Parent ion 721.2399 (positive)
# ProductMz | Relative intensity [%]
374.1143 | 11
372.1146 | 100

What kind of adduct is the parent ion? [2M+Na]+
Enter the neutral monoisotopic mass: 349.1249
From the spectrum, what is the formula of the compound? C20H19N3OS
Major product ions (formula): 372.1146 C20H19N3NaOS+
MS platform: Bruker timsTOF Pro 2
Which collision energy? 20/40/60 eV combined
Collision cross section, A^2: 275.6
